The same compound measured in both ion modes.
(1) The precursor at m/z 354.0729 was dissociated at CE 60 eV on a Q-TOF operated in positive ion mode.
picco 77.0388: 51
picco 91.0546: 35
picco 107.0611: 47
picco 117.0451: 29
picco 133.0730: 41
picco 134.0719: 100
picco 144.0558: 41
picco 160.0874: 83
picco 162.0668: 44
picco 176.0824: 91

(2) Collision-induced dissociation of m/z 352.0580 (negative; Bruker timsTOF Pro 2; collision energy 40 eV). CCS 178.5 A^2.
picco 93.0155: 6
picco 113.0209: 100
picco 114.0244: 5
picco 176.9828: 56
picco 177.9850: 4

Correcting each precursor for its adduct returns 353.0656 from 354.0729 as [M+H]+, 353.0653 from 352.0580 as [M-H]-.
Question: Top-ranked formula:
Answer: C15H13F2N3O3S
Question: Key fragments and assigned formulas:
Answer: from the [M-H]- precursor, 176.9828 C6H3F2O2S-; 113.0209 C6H3F2-
Question: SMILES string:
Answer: Cc1ccc(-c2n[nH]c(NS(=O)(=O)c3ccc(F)c(F)c3)c2C)o1
